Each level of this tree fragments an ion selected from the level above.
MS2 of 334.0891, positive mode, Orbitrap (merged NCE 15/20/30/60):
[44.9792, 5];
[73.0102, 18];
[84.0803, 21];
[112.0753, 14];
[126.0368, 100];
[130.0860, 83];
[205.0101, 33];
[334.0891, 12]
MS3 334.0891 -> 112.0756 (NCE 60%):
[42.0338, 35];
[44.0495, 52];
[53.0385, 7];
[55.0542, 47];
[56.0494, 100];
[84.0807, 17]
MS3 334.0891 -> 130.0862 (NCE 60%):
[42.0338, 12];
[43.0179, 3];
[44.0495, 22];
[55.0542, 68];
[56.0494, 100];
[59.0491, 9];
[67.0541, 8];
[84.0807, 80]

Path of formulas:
C12H20N3O4S2+ -(C6H10N2O3S2)-> C6H10NO+
C12H20N3O4S2+ -(C6H8N2O2S2)-> C6H12NO2+
Ion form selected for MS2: [M+H]+
Give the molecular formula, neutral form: C12H19N3O4S2
Propose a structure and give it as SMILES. Cc1csc(C(C)NS(=O)(=O)N2CCCC(C(=O)O)C2)n1
